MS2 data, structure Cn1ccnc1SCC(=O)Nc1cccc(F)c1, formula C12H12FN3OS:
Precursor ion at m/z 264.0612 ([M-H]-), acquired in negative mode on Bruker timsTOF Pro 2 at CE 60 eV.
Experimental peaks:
90.035:50[C6H4N-] 97.994:999[C3H2N2S-] 110.042:93[C6H5FN-] 110.046:62 113.018:530[C4H5N2S-]
CCS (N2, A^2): 157.0
